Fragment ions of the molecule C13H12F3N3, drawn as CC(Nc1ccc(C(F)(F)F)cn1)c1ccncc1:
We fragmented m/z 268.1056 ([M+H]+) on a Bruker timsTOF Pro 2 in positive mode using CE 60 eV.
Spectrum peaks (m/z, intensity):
77.0396 10 | 79.0426 22 | 80.0504 70 | 94.0657 13 | 106.0658 100 | 107.0632 41 | 126.0156 11 | 146.0218 17
CCS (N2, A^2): 161.7
